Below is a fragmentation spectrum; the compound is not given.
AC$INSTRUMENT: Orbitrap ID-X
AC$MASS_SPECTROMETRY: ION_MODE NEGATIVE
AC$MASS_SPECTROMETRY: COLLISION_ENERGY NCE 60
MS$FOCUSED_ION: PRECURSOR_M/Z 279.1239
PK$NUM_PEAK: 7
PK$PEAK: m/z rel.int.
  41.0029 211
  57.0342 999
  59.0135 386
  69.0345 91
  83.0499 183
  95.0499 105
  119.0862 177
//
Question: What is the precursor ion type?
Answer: [M-H]-
Question: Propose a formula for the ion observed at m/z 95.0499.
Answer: C6H7O-
Question: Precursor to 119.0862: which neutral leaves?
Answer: C6H8O5
Question: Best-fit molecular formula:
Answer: C15H20O5
Question: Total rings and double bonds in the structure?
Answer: 6
Question: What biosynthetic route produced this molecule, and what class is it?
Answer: Terpenoids; Sesquiterpenoids
Question: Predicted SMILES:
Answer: C=C1C(=O)OC2C1CCC(C)C1(CCC(=O)O1)C2(C)O
Question: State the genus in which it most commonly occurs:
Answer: Ambrosia
